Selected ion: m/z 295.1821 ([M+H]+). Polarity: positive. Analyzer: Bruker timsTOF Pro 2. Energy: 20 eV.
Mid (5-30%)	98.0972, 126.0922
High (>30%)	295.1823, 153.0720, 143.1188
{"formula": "C16H23FN2O2", "smiles": "COc1cc(C(C)NC(=O)C2(C)CCCNC2)ccc1F"}
